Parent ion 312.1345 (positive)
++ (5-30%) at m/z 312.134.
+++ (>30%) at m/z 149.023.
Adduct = [M+H]+
Formula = C17H17N3O3
Smiles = O=C(c1ccc2c(c1)OCO2)N1CCC(Nc2cccnc2)C1
Instrument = Orbitrap ID-X
Collision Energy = 30% (normalized)
